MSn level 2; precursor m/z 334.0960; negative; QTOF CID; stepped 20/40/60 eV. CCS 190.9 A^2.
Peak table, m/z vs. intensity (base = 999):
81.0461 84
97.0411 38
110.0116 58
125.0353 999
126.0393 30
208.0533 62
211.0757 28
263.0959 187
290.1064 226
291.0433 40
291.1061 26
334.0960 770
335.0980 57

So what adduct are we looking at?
[M-H]-
Monoisotopic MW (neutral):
335.1037
Any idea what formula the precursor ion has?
C16H17ClN3O3-
Which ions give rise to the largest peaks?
291.0433 C13H10ClN3O3-, 290.1064 C15H17ClN3O-, 208.0533 C11H11ClNO-, 125.0353 C5H5N2O2-, 97.0411 C4H5N2O-, 81.0461 C4H5N2-
Note: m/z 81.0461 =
C4H5N2-
Which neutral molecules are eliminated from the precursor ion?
CO2 (carbon dioxide) to 290.1064
Chemical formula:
C16H18ClN3O3
Unsaturation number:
9
Which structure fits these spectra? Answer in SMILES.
CC(C)C(NC(=O)c1cc(C(=O)O)nn1C)c1ccc(Cl)cc1
